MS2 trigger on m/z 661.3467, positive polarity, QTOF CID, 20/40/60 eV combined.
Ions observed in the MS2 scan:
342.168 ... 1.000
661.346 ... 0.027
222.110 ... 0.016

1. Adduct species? [2M+Na]+
2. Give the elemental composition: C18H25NO4
3. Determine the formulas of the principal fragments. 342.168 C18H25NNaO4+
4. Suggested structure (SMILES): COC1(CO)CCN(C(=O)C2CCc3cc(C)ccc3O2)CC1
